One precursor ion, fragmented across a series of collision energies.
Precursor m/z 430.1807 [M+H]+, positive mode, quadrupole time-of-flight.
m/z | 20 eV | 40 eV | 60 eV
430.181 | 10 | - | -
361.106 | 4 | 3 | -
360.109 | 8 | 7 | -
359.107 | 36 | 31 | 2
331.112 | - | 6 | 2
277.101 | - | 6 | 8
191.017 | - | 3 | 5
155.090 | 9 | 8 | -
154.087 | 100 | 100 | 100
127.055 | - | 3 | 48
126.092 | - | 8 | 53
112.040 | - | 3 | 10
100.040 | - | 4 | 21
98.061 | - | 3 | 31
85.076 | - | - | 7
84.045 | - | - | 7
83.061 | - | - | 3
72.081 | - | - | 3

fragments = 359.107 C18H19N2O4S+; 154.087 C8H12NO2+; 127.055 C10H7+; 126.092 C7H12NO+; 112.040 C5H6NO2+; 100.040 C4H6NO2+; 98.061 C5H8NO+
formula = C22H27N3O4S
smiles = O=C(CCC(=O)N1CCN(S(=O)(=O)c2ccc3ccccc3c2)CC1)N1CCCC1
